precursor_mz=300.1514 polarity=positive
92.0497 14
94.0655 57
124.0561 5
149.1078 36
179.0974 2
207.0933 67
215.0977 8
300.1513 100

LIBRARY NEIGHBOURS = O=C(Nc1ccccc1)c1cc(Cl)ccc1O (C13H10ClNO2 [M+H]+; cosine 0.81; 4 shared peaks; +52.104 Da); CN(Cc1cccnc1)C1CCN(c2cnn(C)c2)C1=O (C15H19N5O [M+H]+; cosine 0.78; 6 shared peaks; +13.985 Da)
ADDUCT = [M+H]+
FORMULA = C17H18FN3O
PRECURSOR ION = C17H19FN3O+
FRAGMENTS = 207.0933 C11H12FN2O+, 149.1078 C9H13N2+, 94.0655 C6H8N+
SMILES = CN(Cc1cccnc1)C1CCN(c2ccccc2F)C1=O
INSTRUMENT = Bruker timsTOF Pro 2
COLLISION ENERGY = 20 eV
CCS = 168.6
